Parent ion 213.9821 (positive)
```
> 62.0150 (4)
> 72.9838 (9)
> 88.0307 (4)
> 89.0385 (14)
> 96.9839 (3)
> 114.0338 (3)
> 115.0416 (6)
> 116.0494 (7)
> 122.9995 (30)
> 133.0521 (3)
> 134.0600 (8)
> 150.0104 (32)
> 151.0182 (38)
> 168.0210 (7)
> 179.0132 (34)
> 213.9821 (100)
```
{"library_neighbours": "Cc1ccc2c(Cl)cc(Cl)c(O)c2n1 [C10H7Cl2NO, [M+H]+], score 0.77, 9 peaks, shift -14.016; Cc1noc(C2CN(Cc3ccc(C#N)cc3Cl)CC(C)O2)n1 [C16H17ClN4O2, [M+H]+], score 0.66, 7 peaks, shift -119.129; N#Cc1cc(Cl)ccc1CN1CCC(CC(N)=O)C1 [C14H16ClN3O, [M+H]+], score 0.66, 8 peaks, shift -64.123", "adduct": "[M+H]+", "neutral_mass": "212.9748", "candidate_formulas": "C9H5Cl2NO (0.0 ppm), C8H5ClNO2P (+0.8 ppm), C7HClFN3O2 (+3.2 ppm), C6HFN3O3P (+4.1 ppm), C5H6ClFNO3P (-4.5 ppm); 6 CHNOPSFCl formulas within 5 ppm", "formula": "C9H5Cl2NO", "precursor_ion": "C9H6Cl2NO+", "fragments": "179.0132 C9H6ClNO+, 151.0182 C8H6ClN+, 150.0104 C8H5ClN+, 116.0494 C8H6N+, 115.0416 C8H5N+, 114.0338 C8H4N+", "class": "Haloquinolines", "name": "chloroxine", "smiles": "Oc1c(Cl)cc(Cl)c2cccnc12", "instrument": "Orbitrap ID-X, MSn scans merged into one pseudo-MS2", "collision_energy": "merged NCE 20/40/60"}
